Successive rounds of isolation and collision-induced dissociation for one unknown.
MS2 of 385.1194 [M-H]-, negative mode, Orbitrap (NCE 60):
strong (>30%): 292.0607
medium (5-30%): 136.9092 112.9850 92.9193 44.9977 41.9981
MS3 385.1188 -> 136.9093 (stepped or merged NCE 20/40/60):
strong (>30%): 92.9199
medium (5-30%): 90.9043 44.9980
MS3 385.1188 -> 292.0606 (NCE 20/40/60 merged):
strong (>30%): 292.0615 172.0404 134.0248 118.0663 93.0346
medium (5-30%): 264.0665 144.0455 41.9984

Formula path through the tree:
C23H17N2O4- -(C6H7N)-> C17H10NO4-
Write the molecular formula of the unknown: C23H18N2O4. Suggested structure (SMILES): COc1ccc(C(=O)c2oc3cc(NC(=O)c4ccncc4)ccc3c2C)cc1.
